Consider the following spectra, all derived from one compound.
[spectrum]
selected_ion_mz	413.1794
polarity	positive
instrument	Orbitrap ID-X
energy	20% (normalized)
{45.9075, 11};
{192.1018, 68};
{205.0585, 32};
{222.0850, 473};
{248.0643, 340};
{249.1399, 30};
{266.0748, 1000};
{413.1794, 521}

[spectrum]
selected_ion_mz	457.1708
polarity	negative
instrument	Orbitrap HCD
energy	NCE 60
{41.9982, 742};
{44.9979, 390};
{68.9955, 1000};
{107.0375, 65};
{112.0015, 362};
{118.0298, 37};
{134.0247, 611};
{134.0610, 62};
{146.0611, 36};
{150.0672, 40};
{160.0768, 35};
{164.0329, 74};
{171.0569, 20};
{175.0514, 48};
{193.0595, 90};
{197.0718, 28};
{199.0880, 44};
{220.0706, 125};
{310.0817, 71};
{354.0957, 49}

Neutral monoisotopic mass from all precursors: 412.1721 from 413.1794 as [M+H]+; 412.1726 from 457.1708 as [M+HCOO]-.
formula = C19H23F3N4O3
fragments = from the [M+HCOO]- precursor, 220.0706 C8H9F3N3O-; 193.0595 C7H8F3N2O-; 134.0247 C7H4NO2-; 68.9955 CF3-; 41.9982 CNO-
smiles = CCCCOc1ccc(NC(=O)N2CCC(c3nnc(C(F)(F)F)o3)CC2)cc1
